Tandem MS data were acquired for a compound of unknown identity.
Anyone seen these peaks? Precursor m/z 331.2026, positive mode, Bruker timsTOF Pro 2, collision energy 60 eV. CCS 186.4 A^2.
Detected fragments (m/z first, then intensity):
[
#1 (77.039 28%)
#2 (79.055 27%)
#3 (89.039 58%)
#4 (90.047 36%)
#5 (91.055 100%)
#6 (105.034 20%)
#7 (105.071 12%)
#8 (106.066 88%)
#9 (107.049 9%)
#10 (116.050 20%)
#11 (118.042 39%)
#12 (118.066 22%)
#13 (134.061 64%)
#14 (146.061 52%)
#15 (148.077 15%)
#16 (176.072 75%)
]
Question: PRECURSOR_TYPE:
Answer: [M+H]+
Question: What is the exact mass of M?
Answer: 330.1943
Question: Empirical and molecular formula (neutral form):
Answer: C19H26N2O3
Question: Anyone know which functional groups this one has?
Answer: amide; benzene ring; pyrrolidine
Question: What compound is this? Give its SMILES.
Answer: CC(=O)NCc1ccc(C(=O)N2CCC3(CCOCC3)C2C)cc1
